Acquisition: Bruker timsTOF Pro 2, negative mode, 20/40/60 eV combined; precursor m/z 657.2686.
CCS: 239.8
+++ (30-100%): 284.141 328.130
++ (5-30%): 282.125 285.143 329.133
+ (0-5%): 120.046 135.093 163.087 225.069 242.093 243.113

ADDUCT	[2M-H]-
FORMULA	C17H19N3O4
PRECURSOR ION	C34H37N6O8-
NAME	5-{6-[(propan-2-yl)amino]pyridine-3-carbonyl}-4H,5H,6H,7H-furo[3,2-c]pyridine-4-carboxylic acid
SMILES	CC(C)Nc1ccc(C(=O)N2CCc3occc3C2C(=O)O)cn1
